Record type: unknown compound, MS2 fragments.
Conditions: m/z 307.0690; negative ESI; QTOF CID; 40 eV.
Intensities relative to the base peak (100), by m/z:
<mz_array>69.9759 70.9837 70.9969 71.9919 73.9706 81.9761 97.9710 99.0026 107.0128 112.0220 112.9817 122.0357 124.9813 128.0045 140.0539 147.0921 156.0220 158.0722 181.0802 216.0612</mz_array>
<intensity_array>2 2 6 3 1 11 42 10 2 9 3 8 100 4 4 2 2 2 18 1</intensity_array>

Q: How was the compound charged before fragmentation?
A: [M-H]-
Q: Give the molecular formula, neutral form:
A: C13H16N4OS2
Q: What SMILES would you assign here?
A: Cc1nc2c(s1)C(N(C)C(=O)Nc1cnsc1)CCC2
